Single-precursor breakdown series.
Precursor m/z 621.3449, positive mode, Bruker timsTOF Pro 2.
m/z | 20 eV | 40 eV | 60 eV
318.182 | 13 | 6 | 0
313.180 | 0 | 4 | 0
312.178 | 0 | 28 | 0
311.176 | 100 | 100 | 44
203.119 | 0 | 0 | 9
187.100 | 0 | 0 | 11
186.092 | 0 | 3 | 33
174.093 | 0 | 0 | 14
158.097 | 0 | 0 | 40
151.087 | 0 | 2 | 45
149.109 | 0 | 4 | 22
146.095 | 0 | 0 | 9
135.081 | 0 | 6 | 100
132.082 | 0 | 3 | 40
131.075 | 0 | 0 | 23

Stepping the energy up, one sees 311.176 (C19H23N2O2+) lose its lead to 135.081 (C9H11O+).
ADDUCT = [2M+H]+
FRAGMENTS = 311.176 C19H23N2O2+, 186.092 C12H12NO+, 174.093 C11H12NO+, 158.097 C11H12N+, 149.109 C9H13N2+, 135.081 C9H11O+, 132.082 C9H10N+, 131.075 C9H9N+
FORMULA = C19H22N2O2
SMILES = Cc1cccc(OC(C)C(=O)Nc2cccc3c2CCNC3)c1
